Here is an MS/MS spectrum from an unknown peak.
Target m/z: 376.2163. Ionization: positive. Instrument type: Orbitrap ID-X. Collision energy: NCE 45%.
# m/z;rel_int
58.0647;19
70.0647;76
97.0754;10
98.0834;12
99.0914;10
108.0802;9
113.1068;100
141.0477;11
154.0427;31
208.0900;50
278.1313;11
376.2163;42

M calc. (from [M+H]+): 376.2163 - 1.0073 = 375.2090 Da
A 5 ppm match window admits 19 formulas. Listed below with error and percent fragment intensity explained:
C18H31ClFN3O2 +0.4 ppm, 100%
C19H29N5OS -0.7 ppm, 100%
C17H31FN3O3P +0.8 ppm, 100%
Coverage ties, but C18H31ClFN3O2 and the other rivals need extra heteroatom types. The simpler C19H29N5OS is right (-0.7 ppm; RDBE 8).
Breaking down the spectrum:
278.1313 C14H20N3OS+, loss of C5H10N2
208.0900 C10H14N3S+, loss of C9H16N2O
154.0427 C6H8N3S+, loss of C13H22N2O
113.1068 C6H13N2+, loss of C13H17N3OS
98.0834 C5H10N2+, loss of C14H20N3OS
70.0647 C4H8N+, loss of C15H22N4OS
58.0647 C3H8N+, loss of C16H22N4OS
Interpreted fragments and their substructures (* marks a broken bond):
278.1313 *CC#CCOC1CCN(c2nc(C3CC3)ns2)CC1
208.0900 *C1CCN(c2nc(C3CC3)ns2)CC1
113.1068 *CN1CCN(C)CC1
98.0834 *N1CCN(C)CC1
Everything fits CN1CCN(CC#CCOC2CCN(c3nc(C4CC4)ns3)CC2)CC1, a C19H29N5OS molecule.
